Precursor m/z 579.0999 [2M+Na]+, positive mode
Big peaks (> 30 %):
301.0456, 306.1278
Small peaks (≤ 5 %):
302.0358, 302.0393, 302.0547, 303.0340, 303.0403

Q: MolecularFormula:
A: C13H14N2OS2
Q: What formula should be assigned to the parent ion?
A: C26H28N4NaO2S4+
Q: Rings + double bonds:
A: 8
Q: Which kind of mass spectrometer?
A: Bruker timsTOF Pro 2
Q: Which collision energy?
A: 40 eV
Q: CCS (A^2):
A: 234.2
